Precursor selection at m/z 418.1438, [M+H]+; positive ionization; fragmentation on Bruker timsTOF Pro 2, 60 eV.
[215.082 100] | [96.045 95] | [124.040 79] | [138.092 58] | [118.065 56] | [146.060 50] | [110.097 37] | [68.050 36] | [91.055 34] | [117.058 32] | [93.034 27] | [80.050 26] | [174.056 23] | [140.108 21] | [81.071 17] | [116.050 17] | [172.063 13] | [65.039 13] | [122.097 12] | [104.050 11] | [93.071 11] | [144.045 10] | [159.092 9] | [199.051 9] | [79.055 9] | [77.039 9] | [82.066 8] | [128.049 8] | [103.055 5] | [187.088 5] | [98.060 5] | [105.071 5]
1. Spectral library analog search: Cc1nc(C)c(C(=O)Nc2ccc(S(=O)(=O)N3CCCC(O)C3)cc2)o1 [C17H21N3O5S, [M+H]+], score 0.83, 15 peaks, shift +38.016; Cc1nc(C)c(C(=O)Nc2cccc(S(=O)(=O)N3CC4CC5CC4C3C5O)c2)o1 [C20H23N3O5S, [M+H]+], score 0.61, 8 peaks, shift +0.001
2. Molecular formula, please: C20H23N3O5S
3. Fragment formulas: 215.082 C12H11N2O2+; 124.040 C6H6NO2+; 96.045 C5H6NO+
4. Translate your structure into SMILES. Cc1nc(C)c(C(=O)Nc2ccc(S(=O)(=O)N3CC4CC5CC4C3C5O)cc2)o1
